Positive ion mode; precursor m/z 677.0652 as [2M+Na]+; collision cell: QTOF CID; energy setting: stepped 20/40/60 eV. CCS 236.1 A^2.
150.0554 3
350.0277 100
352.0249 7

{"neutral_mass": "327.0377", "formula": "C14H11F2NO4S", "fragments": "150.0554 C8H8NO2+", "smiles": "O=S(=O)(Nc1ccc2c(c1)OCCO2)c1c(F)cccc1F", "name": "N-(2,3-dihydro-1,4-benzodioxin-6-yl)-2,6-difluorobenzene-1-sulfonamide"}
